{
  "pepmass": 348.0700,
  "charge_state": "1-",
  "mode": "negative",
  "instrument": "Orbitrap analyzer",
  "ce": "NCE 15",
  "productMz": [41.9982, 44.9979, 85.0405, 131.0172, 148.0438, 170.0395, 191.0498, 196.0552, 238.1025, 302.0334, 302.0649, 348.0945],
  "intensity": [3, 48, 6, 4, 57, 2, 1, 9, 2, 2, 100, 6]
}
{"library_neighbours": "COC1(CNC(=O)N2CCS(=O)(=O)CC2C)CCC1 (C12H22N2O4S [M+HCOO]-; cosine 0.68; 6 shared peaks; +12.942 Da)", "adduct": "[M+HCOO]-", "neutral_mass": "303.0711", "formula": "C11H17N3O3S2", "smiles": "CC1CS(=O)(=O)CCN1C(=O)NCCc1nccs1"}
